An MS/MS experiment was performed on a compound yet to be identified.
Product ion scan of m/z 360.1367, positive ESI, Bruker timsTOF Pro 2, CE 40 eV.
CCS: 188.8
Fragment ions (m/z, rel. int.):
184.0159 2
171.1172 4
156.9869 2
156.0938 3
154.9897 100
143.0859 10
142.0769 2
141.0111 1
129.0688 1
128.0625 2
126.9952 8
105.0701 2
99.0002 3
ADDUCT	[M+H]+
FORMULA	C20H22ClNO3
SMILES	Cc1cccc(CC2(O)CCN(C(=O)c3cc(O)ccc3Cl)CC2)c1
